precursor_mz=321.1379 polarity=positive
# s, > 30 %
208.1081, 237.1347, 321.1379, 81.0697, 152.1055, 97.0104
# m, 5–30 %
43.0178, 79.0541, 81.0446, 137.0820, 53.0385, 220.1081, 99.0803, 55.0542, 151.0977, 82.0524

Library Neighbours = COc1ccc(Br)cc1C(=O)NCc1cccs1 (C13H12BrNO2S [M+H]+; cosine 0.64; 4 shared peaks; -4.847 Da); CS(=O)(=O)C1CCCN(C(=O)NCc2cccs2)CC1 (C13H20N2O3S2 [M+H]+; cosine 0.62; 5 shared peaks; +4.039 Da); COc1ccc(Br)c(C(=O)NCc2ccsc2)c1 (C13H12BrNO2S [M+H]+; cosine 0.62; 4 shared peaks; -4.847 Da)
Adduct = [M+H]+
Candidate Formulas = C15H20N4O2S (-0.2 ppm), C9H19F3N4O5 (-0.4 ppm), C23H16N2 (-2.3 ppm), C11H23ClF2N2O4 (-2.6 ppm); 23 CHNOPSFCl formulas within 5 ppm
Formula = C15H20N4O2S
Precursor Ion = C15H21N4O2S+
Smiles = O=C(NCc1cccs1)Nc1cnn(CC2CCCCO2)c1
Instrument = Orbitrap ID-X, MSn scans merged into one pseudo-MS2
Collision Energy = merged NCE 20/30/40/60
